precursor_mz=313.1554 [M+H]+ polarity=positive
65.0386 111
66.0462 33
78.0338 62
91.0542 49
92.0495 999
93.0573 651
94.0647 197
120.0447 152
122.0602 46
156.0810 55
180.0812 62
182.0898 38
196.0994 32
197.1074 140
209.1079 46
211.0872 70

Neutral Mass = 312.1474
Formula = C18H20N2O3
Smiles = COC(=O)CCN(C(=O)c1ccc(C)nc1)c1ccccc1C
Name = methyl 3-[N-(2-methylphenyl)-1-(6-methylpyridin-3-yl)formamido]propanoate
Instrument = Bruker timsTOF Pro 2
Collision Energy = 60 eV
Ccs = 173.3
